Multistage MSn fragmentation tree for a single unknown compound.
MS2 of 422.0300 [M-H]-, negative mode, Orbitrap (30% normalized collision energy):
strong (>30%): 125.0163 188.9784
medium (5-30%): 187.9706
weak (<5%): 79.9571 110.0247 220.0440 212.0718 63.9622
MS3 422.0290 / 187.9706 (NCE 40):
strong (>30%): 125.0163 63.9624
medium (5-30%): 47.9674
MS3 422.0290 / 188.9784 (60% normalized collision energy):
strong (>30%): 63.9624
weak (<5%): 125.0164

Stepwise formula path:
C19H17ClNO4S2-, minus C12H12NO2S gives C7H5ClO2S-
C19H17ClNO4S2-, minus C12H11NO2S gives C7H6ClO2S-
Q: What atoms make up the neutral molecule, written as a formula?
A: C19H18ClNO4S2
Q: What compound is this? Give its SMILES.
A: O=C(NCCc1cccs1)c1ccc(CS(=O)(=O)Cc2ccccc2Cl)o1
